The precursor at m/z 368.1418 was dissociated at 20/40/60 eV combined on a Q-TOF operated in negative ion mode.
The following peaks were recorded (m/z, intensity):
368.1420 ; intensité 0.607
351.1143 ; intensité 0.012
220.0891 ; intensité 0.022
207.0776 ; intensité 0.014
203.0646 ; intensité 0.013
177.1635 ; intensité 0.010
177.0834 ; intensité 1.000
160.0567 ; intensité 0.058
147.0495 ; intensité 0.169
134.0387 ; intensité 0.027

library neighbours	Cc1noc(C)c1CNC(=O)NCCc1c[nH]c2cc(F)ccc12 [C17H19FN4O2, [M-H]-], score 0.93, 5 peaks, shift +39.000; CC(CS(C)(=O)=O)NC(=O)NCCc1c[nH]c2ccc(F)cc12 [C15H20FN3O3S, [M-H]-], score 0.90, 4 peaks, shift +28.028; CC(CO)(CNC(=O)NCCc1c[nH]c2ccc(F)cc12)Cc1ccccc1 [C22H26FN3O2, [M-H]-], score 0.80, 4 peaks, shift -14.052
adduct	[M-H]-
candidate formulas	C12H22ClF2N7O2 (-0.2 ppm), C20H20FN3O3 (+0.6 ppm), C18H22F3N3S (+1.1 ppm), C10H24ClN9O2S (+7.7 ppm), C18H28NO3PS (-10.0 ppm); 77 CHNOPSFCl formulas within 10 ppm
formula	C20H20FN3O3
precursor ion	C20H19FN3O3-
groups	urea; benzene ring; indole; aryl fluoride
smiles	CC(NC(=O)NCCc1c[nH]c2ccc(F)cc12)c1ccc2c(c1)OCO2
